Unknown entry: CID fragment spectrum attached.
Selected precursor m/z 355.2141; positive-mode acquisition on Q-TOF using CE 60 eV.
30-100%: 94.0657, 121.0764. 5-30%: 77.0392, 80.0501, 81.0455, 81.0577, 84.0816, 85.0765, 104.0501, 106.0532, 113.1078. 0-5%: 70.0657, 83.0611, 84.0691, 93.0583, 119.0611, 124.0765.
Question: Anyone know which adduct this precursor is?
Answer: [M+H]+
Question: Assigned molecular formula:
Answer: C20H26N4O2
Question: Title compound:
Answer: 5-[4-(2-phenoxyethyl)piperazine-1-carbonyl]-4,5,6,7-tetrahydro-1H-indazole
Question: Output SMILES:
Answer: O=C(C1CCc2[nH]ncc2C1)N1CCN(CCOc2ccccc2)CC1
